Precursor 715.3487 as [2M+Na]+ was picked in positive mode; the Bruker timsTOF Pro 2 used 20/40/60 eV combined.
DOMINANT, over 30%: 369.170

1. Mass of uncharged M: 346.1794
2. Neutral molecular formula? C21H22N4O
